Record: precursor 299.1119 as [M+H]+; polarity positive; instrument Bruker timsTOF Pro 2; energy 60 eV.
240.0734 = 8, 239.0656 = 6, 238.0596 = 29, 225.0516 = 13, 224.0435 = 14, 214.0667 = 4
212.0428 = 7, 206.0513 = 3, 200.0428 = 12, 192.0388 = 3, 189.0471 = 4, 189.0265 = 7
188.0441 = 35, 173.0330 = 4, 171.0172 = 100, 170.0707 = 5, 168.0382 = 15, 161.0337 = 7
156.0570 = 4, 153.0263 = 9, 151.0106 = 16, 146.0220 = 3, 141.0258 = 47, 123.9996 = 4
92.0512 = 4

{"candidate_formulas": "C13H13F3N4O (+1.6 ppm), C12H24Cl2N2S (+3.0 ppm), C15H22O2S2 (-5.0 ppm), C13H16F2N4S (-5.9 ppm), C15H16F2O4 (+9.9 ppm); 39 CHNOPSFCl formulas within 10 ppm", "formula": "C13H13F3N4O", "fragments": "188.0441 C7H5F3N3+, 171.0172 C7H2F3N2+, 141.0258 C6H3F2N2+", "smiles": "CC1NC(=O)CCC1Nc1ccc(C(F)(F)F)c(C#N)n1"}
